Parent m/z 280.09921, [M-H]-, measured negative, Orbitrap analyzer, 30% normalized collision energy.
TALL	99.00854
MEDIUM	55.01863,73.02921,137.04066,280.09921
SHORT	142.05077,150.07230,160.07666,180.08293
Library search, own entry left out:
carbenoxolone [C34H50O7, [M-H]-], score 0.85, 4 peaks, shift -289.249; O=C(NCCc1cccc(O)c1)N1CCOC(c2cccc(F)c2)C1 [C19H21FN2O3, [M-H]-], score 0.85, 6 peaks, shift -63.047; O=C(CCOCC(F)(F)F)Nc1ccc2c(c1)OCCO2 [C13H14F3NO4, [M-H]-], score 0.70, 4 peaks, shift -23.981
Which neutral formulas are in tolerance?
C14H16FNO4 (+0.5 ppm), C7H16FN7O2S (-1.9 ppm), C8H20N5O2PS (-3.7 ppm); 13 CHNOPSFCl formulas within 5 ppm
What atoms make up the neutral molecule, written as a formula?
C14H16FNO4
Proposed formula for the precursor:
C14H15FNO4-
Label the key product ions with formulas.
160.07666 C10H10NO-, 150.07230 C9H9FN-, 137.04066 C8H6FO-, 99.00854 C4H3O3-, 73.02921 C3H5O2-, 55.01863 C3H3O-
SMILES:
O=C(O)CCC(=O)N1CCOC(c2ccc(F)cc2)C1
